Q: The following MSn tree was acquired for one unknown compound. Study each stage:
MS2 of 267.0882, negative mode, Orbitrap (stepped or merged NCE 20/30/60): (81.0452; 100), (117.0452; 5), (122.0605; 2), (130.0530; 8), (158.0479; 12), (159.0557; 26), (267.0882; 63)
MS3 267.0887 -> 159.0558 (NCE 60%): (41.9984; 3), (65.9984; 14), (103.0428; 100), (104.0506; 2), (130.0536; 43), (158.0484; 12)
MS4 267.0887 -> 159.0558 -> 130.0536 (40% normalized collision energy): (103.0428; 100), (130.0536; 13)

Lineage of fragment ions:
C14H11N4O2- -(C5H4N2O)-> C9H7N2O- -(CHO)-> C8H6N2-
ADDUCT: [M-H]-
FORMULA: C14H12N4O2
SMILES: Cc1[nH]ncc1C(=O)Nc1cccc(-c2cnco2)c1
